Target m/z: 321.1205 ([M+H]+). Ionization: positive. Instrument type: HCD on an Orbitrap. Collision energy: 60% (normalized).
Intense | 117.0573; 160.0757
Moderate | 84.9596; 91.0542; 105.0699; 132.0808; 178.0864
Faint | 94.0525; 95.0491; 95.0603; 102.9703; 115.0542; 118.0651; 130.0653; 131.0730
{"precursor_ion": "C17H16F3N2O+", "formula": "C17H15F3N2O", "smiles": "CC1(C)Nc2ccccc2C(=O)N1c1cccc(C(F)(F)F)c1"}
